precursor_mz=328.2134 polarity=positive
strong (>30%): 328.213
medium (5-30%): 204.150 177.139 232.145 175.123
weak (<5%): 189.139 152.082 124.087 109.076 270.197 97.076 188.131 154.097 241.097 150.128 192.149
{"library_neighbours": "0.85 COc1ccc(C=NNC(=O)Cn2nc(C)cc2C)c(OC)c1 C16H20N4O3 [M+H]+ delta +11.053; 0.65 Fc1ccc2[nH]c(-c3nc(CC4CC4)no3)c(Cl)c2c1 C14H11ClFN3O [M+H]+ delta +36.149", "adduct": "[M+H]+", "formula": "C18H25N5O", "precursor_ion": "C18H26N5O+", "smiles": "CCN(CC)c1ccc(C=NNC(=O)Cn2nc(C)cc2C)cc1", "instrument": "Orbitrap ID-X", "collision_energy": "NCE 20%"}
